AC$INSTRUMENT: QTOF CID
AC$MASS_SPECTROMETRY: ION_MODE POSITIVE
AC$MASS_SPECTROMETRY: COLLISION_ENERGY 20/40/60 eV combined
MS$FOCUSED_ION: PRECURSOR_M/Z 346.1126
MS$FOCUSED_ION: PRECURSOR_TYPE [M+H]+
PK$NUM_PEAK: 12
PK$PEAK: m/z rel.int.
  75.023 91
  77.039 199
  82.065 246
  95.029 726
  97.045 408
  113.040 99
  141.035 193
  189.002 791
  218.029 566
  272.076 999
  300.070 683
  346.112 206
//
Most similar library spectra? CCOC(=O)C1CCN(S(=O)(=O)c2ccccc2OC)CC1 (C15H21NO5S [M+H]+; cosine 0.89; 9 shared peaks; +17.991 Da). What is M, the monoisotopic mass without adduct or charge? 345.1046. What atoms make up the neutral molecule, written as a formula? C15H20FNO5S. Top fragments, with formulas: 300.070 C13H15FNO4S+, 272.076 C12H15FNO3S+, 218.029 C8H9FNO3S+, 189.002 C7H6FO3S+, 95.029 C6H4F+. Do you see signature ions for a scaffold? 77.039 = phenyl. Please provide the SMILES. C1CC(C(=O)OCC)CCN1S(=O)(=O)c1cc(F)ccc1OC.
